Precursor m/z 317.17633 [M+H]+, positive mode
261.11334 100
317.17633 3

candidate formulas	C9H25FN6O3S (-0.7 ppm), C20H20N4 (+0.8 ppm), C12H21F5N4 (+1.3 ppm), C11H26ClFN4O3 (+4.1 ppm), C10H26FN4O4P (+4.7 ppm); 14 CHNOPSFCl formulas within 5 ppm
formula	C20H20N4
fragments	261.11334 C16H13N4+
rdbe	13
smiles	CCC(C)n1c(-c2ccc(C)cc2)nc2nc3ccccc3nc21
instrument	Orbitrap ID-X
collision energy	30% (normalized)
